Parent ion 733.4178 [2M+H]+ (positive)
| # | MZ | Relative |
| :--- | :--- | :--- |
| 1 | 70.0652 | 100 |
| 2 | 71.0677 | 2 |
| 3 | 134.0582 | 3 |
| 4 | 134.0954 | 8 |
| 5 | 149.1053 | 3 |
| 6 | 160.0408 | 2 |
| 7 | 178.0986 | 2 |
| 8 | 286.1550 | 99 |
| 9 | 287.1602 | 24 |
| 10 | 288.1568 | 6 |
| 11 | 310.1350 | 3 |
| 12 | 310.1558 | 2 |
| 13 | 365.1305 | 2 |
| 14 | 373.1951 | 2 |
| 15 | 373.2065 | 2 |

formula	C21H26N4O2
smiles	c1cc(C2CCCN2C(=O)NCc2cccc(C(=O)NC3CC3)c2)n(C)c1
name	N-{[3-(cyclopropylcarbamoyl)phenyl]methyl}-2-(1-methyl-1H-pyrrol-2-yl)pyrrolidine-1-carboxamide
instrument	Bruker timsTOF Pro 2
collision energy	40 eV
ccs	266.8
